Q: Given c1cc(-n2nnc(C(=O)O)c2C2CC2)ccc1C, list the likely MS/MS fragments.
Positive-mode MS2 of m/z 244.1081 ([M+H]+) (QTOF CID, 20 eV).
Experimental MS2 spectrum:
128.0626 65
143.0856 104
154.0658 103
155.0734 337
158.0968 999
170.0970 572
183.0684 72
226.0985 167
Collision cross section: 154.2
